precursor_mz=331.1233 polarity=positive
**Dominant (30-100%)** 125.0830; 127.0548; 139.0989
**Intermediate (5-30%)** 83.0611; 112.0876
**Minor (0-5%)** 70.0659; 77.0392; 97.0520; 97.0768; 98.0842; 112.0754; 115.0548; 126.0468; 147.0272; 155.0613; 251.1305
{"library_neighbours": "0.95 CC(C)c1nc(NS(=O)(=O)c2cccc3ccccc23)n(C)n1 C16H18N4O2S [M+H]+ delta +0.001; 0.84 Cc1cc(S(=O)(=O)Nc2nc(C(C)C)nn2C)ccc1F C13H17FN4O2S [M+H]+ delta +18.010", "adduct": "[M+H]+", "formula": "C16H18N4O2S", "precursor_ion": "C16H19N4O2S+", "smiles": "c1(S(=O)(=O)Nc2nc(C(C)C)nn2C)ccc2ccccc2c1", "instrument": "Bruker timsTOF Pro 2", "collision_energy": "60 eV", "ccs": "178.1"}
